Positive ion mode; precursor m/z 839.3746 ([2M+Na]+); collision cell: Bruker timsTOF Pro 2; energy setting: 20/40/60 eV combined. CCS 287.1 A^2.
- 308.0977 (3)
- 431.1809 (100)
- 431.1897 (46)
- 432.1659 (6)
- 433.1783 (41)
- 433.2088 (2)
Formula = C20H29ClN4O3
